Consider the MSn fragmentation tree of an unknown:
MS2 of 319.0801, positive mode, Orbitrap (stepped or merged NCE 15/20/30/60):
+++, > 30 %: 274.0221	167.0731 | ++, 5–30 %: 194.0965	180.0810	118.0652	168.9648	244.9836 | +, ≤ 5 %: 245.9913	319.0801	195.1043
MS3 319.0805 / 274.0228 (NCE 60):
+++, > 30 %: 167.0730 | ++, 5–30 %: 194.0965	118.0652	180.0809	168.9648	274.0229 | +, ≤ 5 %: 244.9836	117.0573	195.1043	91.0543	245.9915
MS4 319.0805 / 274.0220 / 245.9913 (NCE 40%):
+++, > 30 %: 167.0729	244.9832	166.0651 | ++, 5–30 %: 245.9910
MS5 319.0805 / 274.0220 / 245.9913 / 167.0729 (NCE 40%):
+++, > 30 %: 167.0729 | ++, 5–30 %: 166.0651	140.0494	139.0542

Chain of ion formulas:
C16H20BrN2+, minus C2H7N gives C14H13BrN+, minus C2H4 gives C12H9BrN+, minus Br gives C12H9N+
Q: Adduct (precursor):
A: [M+H]+
Q: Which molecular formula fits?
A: C16H19BrN2
Q: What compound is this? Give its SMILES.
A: CN(C)CCC(c1ccc(Br)cc1)c1ccccn1
Q: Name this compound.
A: Brompheniramine
